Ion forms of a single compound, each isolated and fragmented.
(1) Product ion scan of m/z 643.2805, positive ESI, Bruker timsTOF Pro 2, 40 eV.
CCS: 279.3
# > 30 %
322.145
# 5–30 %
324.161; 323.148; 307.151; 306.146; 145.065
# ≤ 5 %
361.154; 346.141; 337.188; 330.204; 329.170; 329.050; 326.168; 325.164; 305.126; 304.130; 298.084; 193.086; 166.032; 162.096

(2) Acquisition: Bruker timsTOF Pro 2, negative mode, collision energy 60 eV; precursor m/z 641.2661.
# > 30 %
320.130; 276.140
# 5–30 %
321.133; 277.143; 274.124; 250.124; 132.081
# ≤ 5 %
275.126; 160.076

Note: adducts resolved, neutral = 321.1366 from 643.2805 as [2M+H]+; 321.1367 from 641.2661 as [2M-H]-.
{"formula": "C20H19NO3", "fragments": "from the [2M+H]+ precursor, 322.145 C20H20NO3+; 306.146 C20H20NO2+; 145.065 C10H9O+", "smiles": "O=C(Nc1ccc(C2CC2C(=O)O)cc1)c1ccc2c(c1)CCC2", "name": "rac-(1R,2R)-2-[4-(2,3-dihydro-1H-indene-5-amido)phenyl]cyclopropane-1-carboxylic acid"}
